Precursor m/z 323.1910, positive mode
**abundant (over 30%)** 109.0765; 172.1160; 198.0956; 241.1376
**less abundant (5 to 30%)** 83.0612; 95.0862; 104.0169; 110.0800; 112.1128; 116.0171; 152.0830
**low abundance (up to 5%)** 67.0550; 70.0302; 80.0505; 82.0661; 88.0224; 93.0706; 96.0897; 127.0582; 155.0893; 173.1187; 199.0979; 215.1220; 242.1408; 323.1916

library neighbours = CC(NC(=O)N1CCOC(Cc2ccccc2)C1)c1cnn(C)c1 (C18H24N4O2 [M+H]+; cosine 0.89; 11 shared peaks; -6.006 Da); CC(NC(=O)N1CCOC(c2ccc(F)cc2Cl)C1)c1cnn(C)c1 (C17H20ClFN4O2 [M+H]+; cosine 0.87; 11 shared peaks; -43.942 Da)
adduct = [M+H]+
neutral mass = 322.1827
candidate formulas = C11H21F3N8 (-1.3 ppm), C16H26N4OS (+3.1 ppm), C18H24F2N2O (-6.0 ppm), C13H24F2N4O3 (+6.4 ppm), C15H30O5S (+7.2 ppm); 24 CHNOPSFCl formulas within 10 ppm
formula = C16H26N4OS
fragments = 198.0956 C10H16NOS+, 172.1160 C9H18NS+, 109.0765 C6H9N2+
smiles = CC(NC(=O)N1CCSC2(CCCCC2)C1)c1cnn(C)c1
instrument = Bruker timsTOF Pro 2
collision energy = stepped 20/40/60 eV
ccs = 185.6
